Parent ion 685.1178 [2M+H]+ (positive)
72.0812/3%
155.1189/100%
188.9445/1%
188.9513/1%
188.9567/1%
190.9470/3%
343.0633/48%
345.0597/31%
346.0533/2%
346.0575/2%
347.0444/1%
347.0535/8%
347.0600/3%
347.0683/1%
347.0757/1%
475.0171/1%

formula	C15H16Cl2N2O3
rdbe	8
groups	amide, lactam, phenol, benzene ring, aryl chloride
smiles	O=C(NCC1CC(=O)N(C2CC2)C1)c1c(O)cc(Cl)cc1Cl
instrument	Bruker timsTOF Pro 2
collision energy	40 eV
ccs	237.1
